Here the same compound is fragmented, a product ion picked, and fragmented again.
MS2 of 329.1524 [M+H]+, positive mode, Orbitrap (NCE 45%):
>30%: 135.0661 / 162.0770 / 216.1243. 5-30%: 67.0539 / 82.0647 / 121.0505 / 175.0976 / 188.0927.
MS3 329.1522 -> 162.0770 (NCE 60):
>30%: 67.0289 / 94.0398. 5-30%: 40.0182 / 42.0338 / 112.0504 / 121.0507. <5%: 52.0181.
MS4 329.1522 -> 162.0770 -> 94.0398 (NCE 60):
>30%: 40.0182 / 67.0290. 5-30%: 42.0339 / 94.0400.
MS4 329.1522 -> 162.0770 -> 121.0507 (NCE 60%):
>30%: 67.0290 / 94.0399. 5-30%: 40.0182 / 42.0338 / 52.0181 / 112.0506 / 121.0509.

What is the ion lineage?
C16H18FN6O+ -(C9H10FNO)-> C7H8N5+ -(C2H3N)-> C5H5N4+
Assigned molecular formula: C16H17FN6O. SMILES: Cc1nnc2c(N3CCC(COc4ccc(F)cn4)C3)nccn12. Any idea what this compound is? 5-fluoro-2-[(1-{3-methyl-[1,2,4]triazolo[4,3-a]pyrazin-8-yl}pyrrolidin-3-yl)methoxy]pyridine.
